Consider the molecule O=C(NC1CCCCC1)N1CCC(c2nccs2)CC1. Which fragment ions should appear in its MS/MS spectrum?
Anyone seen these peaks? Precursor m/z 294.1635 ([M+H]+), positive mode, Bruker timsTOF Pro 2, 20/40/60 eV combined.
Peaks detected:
peak_mz, height, Annotation
82.066, 63, C5H8N+
86.007, 47, C3H4NS+
94.066, 23, C6H8N+
95.074, 25, C6H9N+
98.007, 45, C4H4NS+
123.015, 69, C6H5NS+
124.022, 120, C6H6NS+
125.031, 25, C6H7NS+
126.038, 50, C6H8NS+
136.023, 85, C7H6NS+
137.030, 112, C7H7NS+
150.038, 38, C8H8NS+
152.054, 475, C8H10NS+
167.065, 128, C8H11N2S+
169.080, 999, C8H13N2S+
195.060, 690, C9H11N2OS+
294.164, 248, C15H24N3OS+
